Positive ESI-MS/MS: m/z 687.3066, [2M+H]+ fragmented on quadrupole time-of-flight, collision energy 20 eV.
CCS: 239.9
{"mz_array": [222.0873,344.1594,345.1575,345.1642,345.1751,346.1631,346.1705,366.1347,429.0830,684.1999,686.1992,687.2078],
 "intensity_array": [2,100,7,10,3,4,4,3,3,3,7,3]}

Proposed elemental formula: C16H20F3N3O2.
